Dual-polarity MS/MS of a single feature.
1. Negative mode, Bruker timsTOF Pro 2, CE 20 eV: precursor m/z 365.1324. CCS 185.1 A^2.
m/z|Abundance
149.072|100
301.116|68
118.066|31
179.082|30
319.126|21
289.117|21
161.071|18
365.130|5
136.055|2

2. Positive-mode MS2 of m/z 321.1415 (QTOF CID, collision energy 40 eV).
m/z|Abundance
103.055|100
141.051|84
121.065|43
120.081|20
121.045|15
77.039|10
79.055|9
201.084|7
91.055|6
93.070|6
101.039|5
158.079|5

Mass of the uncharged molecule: 320.1342 from 365.1324 as [M+HCOO]-, 320.1342 from 321.1415 as [M+H]+.
1. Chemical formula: C17H18F2N2O2
2. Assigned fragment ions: from the [M+H]+ precursor, 141.051 C8H7F2+, 121.065 C8H9O+, 121.045 C8H6F+, 120.081 C8H10N+, 103.055 C8H7+
3. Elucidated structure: O=C(NCCc1cc(F)ccc1F)NC(CO)c1ccccc1
